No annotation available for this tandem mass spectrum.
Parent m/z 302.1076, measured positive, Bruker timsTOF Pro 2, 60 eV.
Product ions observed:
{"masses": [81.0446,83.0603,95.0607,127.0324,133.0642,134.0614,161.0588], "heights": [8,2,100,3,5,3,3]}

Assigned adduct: [M+H]+. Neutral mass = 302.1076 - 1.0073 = 301.1003 Da.
Accurate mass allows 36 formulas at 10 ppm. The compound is C14H15N5OS (+2.0 ppm, 10 rings plus double bonds).
Diagnostic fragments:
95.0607 C5H7N2+, loss of C9H9N3OS
81.0446 C4H5N2+, loss of C10H11N3OS
Substructures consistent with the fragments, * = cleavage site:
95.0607 *Cc1nccn1C
81.0446 *c1nccn1C
Taken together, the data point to COc1ccc(-c2nnc(SCc3nccn3C)[nH]2)cc1 (C14H15N5OS).
